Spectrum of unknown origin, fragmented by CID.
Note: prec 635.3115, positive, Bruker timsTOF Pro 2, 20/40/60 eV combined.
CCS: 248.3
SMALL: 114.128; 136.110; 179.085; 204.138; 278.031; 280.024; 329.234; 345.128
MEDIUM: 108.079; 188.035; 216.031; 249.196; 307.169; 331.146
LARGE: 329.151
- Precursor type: [2M+Na]+
- Exact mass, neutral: 306.1613
- Formula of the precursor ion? C26H52N4NaO8S2+
- Formula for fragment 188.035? C5H11NNaO3S+
- Formula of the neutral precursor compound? C13H26N2O4S
- Structure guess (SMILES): CCC(C)C(NS(=O)(=O)N(C)C1CCCCC1)C(=O)O
- Name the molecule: (2S,3S)-2-{[cyclohexyl(methyl)sulfamoyl]amino}-3-methylpentanoic acid
